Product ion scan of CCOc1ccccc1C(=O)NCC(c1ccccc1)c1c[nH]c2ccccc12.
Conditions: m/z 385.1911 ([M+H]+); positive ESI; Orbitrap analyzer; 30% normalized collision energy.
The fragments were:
121.064[26] (C8H9O+) | 131.049[3] (C9H7O+) | 149.059[100] (C9H9O2+) | 166.086[3] (C9H12NO2+) | 220.112[43] (C16H14N+) | 268.133[4] (C17H18NO2+)
